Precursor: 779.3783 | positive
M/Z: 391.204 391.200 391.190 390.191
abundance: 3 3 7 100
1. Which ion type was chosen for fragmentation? [2M+H]+
2. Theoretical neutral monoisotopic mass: 389.1838
3. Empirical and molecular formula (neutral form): C21H27NO6
4. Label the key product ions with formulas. 390.191 C21H28NO6+
5. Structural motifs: lactone; amide; phenol; methoxy; benzene ring; morpholine
6. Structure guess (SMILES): c12c(C)c(OC)c(CC=C(C)CCC(=O)N3CCOCC3)c(O)c1C(=O)OC2
7. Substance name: 7-hydroxy-5-methoxy-4-methyl-6-[3-methyl-6-(morpholin-4-yl)-6-oxohex-2-en-1-yl]-1,3-dihydro-2-benzofuran-1-one
8. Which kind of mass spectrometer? Bruker timsTOF Pro 2
9. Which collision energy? 20 eV
10. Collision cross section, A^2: 261.4
